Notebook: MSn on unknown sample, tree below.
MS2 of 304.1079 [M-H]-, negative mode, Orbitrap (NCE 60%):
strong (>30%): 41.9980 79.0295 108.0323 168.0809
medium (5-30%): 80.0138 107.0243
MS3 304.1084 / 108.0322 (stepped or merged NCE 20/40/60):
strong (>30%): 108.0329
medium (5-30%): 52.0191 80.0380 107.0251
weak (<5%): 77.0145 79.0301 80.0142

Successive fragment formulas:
C18H14N3O2-, minus C13H10NO gives C5H4N2O-
{"formula": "C18H15N3O2", "smiles": "O=C(NN=Cc1ccoc1)c1cc(C2CC2)nc2ccccc12", "name": "2-cyclopropyl-N'-(3-furylmethylene)quinoline-4-carbohydrazide"}
